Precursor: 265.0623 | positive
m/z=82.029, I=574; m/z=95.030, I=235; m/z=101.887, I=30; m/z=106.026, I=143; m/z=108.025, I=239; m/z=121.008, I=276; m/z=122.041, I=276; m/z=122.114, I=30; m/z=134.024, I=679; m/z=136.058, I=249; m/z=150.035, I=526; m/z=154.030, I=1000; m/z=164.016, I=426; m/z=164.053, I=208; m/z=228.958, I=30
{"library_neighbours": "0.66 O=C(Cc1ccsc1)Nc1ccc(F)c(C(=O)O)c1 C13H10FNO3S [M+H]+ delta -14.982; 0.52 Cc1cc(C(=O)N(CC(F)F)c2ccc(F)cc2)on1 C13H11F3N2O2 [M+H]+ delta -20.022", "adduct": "[M+H]+", "neutral_mass": "264.0546", "candidate_formulas": "C12H9FN2O4 (+1.5 ppm), C7H13ClN6OS (-3.7 ppm), C8H13F4O3P (+4.5 ppm), C9H16ClF3OS (-4.6 ppm), C7H9F5N2O3 (+6.4 ppm); 40 CHNOPSFCl formulas within 10 ppm", "formula": "C12H9FN2O4", "fragments": "164.016 C8H3FNO2+; 154.030 C7H5FNO2+; 150.035 C8H5FNO+; 121.008 C7H2FO+; 82.029 C4H4NO+", "rdbe": "9", "smiles": "Cc1cc(C(=O)Nc2ccc(F)c(C(=O)O)c2)on1", "instrument": "Bruker timsTOF Pro 2", "collision_energy": "40 eV", "ccs": "158.9"}
